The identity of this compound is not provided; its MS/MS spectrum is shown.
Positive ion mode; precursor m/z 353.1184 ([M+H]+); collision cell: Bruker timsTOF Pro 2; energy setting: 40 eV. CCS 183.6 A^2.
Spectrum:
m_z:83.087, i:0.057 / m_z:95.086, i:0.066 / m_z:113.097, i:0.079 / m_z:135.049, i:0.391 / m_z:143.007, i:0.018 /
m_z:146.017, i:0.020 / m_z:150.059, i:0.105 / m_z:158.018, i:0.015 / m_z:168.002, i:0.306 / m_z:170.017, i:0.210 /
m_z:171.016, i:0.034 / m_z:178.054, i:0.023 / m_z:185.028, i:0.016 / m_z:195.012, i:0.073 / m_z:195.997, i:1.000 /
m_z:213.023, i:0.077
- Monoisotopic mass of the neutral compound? 352.1102
- Which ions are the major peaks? 113.097 C7H13O+; 95.086 C7H11+; 83.087 C6H11+
- What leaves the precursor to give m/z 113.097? C9H6ClFN4O
- Formula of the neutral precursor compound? C16H18ClFN4O2
- Number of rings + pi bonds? 9
- SMILES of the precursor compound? CCCC1(NC(=O)c2cn(-c3cccc(Cl)c3F)nn2)CCOC1
